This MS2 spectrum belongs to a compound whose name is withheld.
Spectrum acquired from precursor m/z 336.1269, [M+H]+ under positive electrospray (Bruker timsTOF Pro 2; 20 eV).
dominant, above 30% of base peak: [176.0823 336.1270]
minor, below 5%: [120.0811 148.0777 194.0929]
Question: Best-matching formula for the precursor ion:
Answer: C15H16F2N5O2+
Question: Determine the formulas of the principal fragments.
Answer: 176.0823 C9H10N3O+
Question: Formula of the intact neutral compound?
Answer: C15H15F2N5O2
Question: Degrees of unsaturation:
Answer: 10
Question: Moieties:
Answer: amide, pyridine, pyrrolidine
Question: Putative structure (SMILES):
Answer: C(=O)(Nc1ncccc1OC(F)F)c1ccc(N2CCCC2)nn1
